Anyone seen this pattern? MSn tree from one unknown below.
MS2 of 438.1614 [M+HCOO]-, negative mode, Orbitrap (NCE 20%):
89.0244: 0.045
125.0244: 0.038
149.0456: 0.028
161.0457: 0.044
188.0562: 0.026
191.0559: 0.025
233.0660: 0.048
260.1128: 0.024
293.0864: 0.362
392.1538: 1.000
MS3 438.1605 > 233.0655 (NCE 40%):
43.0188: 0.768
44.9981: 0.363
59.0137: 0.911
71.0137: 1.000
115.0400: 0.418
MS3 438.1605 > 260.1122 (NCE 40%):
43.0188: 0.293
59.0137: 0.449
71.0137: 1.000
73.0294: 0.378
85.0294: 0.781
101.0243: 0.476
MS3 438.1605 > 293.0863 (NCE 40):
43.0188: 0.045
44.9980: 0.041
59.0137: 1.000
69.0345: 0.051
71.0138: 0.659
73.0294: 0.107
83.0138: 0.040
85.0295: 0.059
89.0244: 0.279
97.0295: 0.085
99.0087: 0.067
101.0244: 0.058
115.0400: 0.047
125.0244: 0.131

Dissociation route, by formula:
C17H28NO12- -(C8H15NO5)-> C9H13O7-
C17H28NO12- -(C6H10O6)-> C11H18NO6-
C17H28NO12- -(C6H11NO3)-> C11H17O9-
formula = C16H27NO10
class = Organooxygen compounds / Carbohydrates and carbohydrate conjugates
smiles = CC(C)C(C#N)OC1OC(COC2OCC(O)(CO)C2O)C(O)C(O)C1O
